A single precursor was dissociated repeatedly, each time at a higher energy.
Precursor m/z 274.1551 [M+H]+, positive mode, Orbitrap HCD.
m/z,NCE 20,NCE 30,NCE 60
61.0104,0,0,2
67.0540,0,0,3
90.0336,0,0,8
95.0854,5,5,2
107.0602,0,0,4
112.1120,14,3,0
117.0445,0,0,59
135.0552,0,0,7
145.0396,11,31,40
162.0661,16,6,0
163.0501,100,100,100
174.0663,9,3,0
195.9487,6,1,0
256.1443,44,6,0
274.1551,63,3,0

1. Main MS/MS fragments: 256.1443 C15H18N3O+; 162.0661 C8H8N3O+; 145.0396 C8H5N2O+; 117.0445 C7H5N2+; 112.1120 C7H14N+
2. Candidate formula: C15H19N3O2
3. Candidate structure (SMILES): c1ccnc2[nH]c(C(=O)NCC(O)C3CCCC3)cc12
